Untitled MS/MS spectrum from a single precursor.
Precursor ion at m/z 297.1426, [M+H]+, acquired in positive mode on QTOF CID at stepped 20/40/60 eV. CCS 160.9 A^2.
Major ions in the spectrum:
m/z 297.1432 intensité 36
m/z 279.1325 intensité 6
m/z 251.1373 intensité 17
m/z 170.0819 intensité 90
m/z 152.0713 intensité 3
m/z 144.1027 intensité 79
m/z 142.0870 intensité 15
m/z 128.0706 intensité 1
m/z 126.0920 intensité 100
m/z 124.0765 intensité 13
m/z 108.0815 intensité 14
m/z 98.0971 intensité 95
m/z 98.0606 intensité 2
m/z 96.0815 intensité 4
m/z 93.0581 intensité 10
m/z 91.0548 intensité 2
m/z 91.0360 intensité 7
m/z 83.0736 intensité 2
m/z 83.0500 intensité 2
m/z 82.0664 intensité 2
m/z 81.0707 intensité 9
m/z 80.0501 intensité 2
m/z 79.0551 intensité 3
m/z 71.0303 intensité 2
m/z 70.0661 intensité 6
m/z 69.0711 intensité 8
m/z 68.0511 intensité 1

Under [M+H]+, neutral M equals 297.1426 - 1.0073 = 296.1353 Da.
Elemental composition C12H19F3N2O3 (+1.8 ppm, RDBE 3), picked from 26 formulas within 10 ppm.
What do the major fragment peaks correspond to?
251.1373 C11H18F3N2O+, loss of formic acid (or H2O + CO) (CH2O2)
170.0819 C8H12NO3+, loss of C4H8F3N
144.1027 C7H14NO2+, loss of C5H6F3NO
142.0870 C7H12NO2+, loss of C5H8F3NO
126.0920 C7H12NO+, loss of C5H8F3NO2
98.0971 C6H12N+, loss of C6H8F3NO3
91.0360 C4H5F2+, loss of C8H15FN2O3
81.0707 C6H9+, loss of C6H11F3N2O3
69.0711 C5H9+, loss of C7H11F3N2O3
Bond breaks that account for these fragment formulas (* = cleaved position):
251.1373 *C1CCN(C(=O)NC(CC)C(F)(F)F)CC1C
170.0819 *C(=O)N1CCC(C(=O)O)C(C)C1
144.1027 *N1CCC(C(=O)O)C(C)C1
142.0870 *N1CCC(C(=O)O)C(C)C1
Everything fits CCC(NC(=O)N1CCC(C(=O)O)C(C)C1)C(F)(F)F, a C12H19F3N2O3 molecule.
